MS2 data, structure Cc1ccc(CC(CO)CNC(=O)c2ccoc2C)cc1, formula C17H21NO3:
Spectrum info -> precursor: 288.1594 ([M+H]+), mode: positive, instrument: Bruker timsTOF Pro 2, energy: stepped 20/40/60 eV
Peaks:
105.0706 8
109.0292 100
130.0783 2
145.1019 13
270.1491 12
288.1598 6
CCS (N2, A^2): 164.4
